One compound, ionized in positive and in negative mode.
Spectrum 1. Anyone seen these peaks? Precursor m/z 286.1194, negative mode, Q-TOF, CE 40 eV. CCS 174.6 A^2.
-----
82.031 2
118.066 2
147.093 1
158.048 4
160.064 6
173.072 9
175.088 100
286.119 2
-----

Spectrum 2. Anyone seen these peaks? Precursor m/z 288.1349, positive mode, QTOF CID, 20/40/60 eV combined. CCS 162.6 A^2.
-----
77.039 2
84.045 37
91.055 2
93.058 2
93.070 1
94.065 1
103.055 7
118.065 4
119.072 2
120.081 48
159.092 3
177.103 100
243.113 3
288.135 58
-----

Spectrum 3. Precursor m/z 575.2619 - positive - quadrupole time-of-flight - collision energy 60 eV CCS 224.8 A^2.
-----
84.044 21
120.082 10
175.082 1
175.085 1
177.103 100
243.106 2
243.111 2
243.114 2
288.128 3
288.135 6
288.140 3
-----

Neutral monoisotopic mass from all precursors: 287.1267 from 286.1194 as [M-H]-, 287.1276 from 288.1349 as [M+H]+, 287.1273 from 575.2619 as [2M+H]+.
{"formula": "C15H17N3O3", "fragments": "from the [M-H]- precursor, 175.088 C10H11N2O-; 173.072 C10H9N2O-; 160.064 C9H8N2O-; 158.048 C9H6N2O-", "smiles": "CN1CCc2ccc(NC(=O)C3CCC(=O)N3)cc2C1=O", "name": "N-(2-methyl-1-oxo-1,2,3,4-tetrahydroisoquinolin-7-yl)-5-oxopyrrolidine-2-carboxamide"}
